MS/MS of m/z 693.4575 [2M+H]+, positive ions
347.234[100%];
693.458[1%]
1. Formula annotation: C20H30N2O3
2. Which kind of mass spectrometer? Bruker timsTOF Pro 2
3. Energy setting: 20 eV
4. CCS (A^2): 264.0
